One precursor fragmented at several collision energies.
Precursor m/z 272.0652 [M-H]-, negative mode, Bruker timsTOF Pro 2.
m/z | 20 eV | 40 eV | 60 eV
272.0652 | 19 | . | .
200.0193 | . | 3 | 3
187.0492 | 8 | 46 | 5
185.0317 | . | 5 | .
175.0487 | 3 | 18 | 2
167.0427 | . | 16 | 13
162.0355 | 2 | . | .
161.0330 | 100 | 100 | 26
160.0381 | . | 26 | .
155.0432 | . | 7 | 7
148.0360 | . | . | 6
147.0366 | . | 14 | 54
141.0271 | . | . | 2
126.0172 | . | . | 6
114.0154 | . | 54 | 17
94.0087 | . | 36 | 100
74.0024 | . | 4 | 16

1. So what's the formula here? C11H10F3N3O2
2. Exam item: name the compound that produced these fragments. 1-methyl-3-{[5-(trifluoromethyl)pyridin-2-yl]amino}pyrrolidine-2,5-dione
3. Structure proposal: c1cc(NC2CC(=O)N(C)C2=O)ncc1C(F)(F)F
